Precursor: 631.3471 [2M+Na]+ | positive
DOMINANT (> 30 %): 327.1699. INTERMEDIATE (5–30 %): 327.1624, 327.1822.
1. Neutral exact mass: 304.1787
2. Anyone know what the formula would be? C17H24N2O3
3. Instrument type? Bruker timsTOF Pro 2
4. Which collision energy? stepped 20/40/60 eV
5. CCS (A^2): 228.3
